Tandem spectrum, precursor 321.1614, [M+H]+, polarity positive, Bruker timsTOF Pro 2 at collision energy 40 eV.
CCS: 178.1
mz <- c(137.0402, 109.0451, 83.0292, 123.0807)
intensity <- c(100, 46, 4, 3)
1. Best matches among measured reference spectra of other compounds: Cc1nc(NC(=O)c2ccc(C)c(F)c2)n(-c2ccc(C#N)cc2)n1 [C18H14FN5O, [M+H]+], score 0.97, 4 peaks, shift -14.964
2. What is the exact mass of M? 320.1536
3. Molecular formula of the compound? C17H21FN2O3
4. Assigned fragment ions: 137.0402 C8H6FO+; 109.0451 C7H6F+
5. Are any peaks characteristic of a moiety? 109.0451 = fluorobenzyl
6. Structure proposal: Cc1c(F)cccc1C(=O)NC1CCC(=O)NC1C1CCCO1
